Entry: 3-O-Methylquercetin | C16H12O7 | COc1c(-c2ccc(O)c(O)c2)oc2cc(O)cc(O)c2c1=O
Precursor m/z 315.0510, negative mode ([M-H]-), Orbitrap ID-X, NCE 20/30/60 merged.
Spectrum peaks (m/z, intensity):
INTENSE: 271.023,300.026,315.049. MODERATE: 148.016,243.029,255.028. FAINT: 108.021,164.011,199.039,215.034,227.034.
